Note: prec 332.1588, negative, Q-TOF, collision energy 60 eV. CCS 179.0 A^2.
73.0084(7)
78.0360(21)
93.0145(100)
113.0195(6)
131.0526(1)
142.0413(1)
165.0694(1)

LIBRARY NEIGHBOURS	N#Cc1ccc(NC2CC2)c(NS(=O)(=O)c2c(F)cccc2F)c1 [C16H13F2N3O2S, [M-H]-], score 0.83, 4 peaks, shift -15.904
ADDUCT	[M-H]-
NEUTRAL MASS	333.1653
FORMULA	C18H21F2N3O
PRECURSOR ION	C18H20F2N3O-
FRAGMENTS	113.0195 C6H3F2-, 93.0145 C6H2F-, 73.0084 C6H-
RDBE	9
SMILES	CC(C)C(NC(=O)N(C)Cc1ccncc1)c1ccc(F)cc1F
